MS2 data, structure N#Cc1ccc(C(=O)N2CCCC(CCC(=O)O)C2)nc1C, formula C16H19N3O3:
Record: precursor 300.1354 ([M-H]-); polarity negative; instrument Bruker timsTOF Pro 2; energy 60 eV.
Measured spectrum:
BEGIN PEAKS
76.0208 : 16
117.0451 : 100 = C7H5N2-
131.0604 : 33 = C8H7N2-
END PEAKS
